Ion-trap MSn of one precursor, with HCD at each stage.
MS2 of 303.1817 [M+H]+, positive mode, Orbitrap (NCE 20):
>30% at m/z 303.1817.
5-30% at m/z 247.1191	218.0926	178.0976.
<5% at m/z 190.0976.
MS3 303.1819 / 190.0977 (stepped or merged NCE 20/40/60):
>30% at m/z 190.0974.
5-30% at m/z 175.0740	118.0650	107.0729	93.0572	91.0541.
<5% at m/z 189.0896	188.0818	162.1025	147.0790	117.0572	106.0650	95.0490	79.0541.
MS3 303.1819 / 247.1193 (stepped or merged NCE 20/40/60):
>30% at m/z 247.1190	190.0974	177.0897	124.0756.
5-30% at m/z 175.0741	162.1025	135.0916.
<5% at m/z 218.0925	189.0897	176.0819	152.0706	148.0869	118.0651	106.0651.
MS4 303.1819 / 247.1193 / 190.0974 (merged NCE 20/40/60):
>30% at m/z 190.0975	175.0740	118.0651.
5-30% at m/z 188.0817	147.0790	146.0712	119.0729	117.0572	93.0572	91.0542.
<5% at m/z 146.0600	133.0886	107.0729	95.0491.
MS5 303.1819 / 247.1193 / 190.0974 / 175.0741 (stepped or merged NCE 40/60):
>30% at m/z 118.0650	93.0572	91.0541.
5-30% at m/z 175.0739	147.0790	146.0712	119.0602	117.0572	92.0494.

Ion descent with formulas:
C16H23N4O2+, minus C6H11NO gives C10H12N3O+
C16H23N4O2+, minus C4H8 gives C12H15N4O2+, minus C2H3NO gives C10H12N3O+, minus CH3 gives C9H9N3O+
Q: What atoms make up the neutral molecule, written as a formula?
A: C16H22N4O2
Q: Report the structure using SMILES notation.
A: Cc1cc(C)c2c(OCC(=O)N3CCC3(C)C)nn(C)c2n1
